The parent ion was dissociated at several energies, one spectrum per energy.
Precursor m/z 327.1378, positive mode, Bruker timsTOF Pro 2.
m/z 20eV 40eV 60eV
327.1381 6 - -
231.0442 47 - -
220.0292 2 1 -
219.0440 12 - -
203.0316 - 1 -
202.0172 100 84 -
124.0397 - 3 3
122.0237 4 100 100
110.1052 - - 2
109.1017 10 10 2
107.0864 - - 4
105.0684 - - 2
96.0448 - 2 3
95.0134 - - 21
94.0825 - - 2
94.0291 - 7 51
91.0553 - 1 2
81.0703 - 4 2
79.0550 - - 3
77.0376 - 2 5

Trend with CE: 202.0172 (C7H8NO4S+) dominant early, 122.0237 (C6H4NO2+) dominant late.
Adduct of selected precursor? [M+H]+. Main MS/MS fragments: 231.0442 C8H11N2O4S+; 202.0172 C7H8NO4S+; 122.0237 C6H4NO2+; 109.1017 C8H13+; 95.0134 C5H3O2+; 94.0291 C5H4NO+. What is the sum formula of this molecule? C15H22N2O4S. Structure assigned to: N-[(1-cyclopropylcyclobutyl)methyl]-5-(methanesulfonamidomethyl)furan-2-carboxamide. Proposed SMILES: CS(=O)(=O)NCc1ccc(C(=O)NCC2(C3CC3)CCC2)o1.
